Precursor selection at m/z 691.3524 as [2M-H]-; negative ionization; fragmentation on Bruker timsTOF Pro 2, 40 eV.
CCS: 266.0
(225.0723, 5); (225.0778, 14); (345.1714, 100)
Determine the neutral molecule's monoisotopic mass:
346.1794
Which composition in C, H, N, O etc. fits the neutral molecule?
C21H22N4O
Note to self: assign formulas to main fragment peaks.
345.1714 C21H21N4O-, 225.0778 C12H9N4O-
Compound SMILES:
Cc1ccc(C)c(CC(=O)Nc2cccc(-c3nc(C4CC4)n[nH]3)c2)c1
Which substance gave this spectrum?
N-[3-(3-cyclopropyl-1H-1,2,4-triazol-5-yl)phenyl]-2-(2,5-dimethylphenyl)acetamide
